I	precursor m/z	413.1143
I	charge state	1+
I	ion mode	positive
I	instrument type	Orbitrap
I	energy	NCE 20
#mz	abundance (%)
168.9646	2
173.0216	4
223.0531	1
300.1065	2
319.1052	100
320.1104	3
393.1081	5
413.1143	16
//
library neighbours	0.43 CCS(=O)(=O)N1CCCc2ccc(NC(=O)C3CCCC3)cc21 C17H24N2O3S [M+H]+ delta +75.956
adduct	[M+H]+
neutral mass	412.1068
formula	C19H19F3N2O3S
fragments	393.1081 C19H19F2N2O3S+, 319.1052 C17H14F3N2O+, 173.0216 C8H4F3O+
groups	amide, aniline nitrogen, sulfonamide, benzene ring, trifluoromethyl
smiles	CCS(=O)(=O)N1CCCc2cc(NC(=O)c3ccccc3C(F)(F)F)ccc21
name	N-[1-(ethanesulfonyl)-1,2,3,4-tetrahydroquinolin-6-yl]-2-(trifluoromethyl)benzamide
